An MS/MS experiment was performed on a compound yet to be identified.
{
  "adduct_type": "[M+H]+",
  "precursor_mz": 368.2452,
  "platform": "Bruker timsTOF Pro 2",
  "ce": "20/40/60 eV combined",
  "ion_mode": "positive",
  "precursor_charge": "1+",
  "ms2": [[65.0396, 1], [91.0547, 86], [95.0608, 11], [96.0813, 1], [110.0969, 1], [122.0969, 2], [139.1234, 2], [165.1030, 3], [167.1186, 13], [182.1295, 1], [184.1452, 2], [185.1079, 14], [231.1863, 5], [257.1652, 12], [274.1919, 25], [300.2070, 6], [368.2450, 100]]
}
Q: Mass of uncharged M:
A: 367.2372
Q: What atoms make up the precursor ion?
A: C21H30N5O+
Q: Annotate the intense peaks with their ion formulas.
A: 300.2070 C18H26N3O+; 274.1919 C16H24N3O+; 257.1652 C16H21N2O+; 231.1863 C15H23N2+; 167.1186 C9H15N2O+; 95.0608 C5H7N2+; 91.0547 C7H7+
Q: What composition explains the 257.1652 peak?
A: C16H21N2O+
Q: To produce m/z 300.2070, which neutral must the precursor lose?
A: C3H4N2
Q: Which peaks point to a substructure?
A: 91.0547 = benzyl/tropylium
Q: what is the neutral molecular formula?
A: C21H29N5O
Q: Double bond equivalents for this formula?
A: 10
Q: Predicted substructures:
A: tertiary amine; urea; benzene ring; piperidine; pyrrolidine; pyrazole
Q: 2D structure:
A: c1cccc(CN2CCC3(CC2)CCN(C(=O)NC(C)c2cn[nH]c2)C3)c1
